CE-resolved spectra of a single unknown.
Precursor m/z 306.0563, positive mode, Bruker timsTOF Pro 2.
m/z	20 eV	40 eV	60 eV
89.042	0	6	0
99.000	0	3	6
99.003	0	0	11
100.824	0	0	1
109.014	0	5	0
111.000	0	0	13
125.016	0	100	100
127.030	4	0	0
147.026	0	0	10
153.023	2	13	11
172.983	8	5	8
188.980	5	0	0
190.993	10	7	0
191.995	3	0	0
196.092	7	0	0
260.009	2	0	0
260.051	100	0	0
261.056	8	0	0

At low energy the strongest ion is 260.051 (C11H15ClNO2S+), but at high energy 125.016 (C7H6Cl+) outgrows it.
adduct	[M+H]+
formula	C12H16ClNO4S
smiles	Cc1ccc(Cl)c(S(=O)(=O)NC(C(=O)O)C(C)C)c1
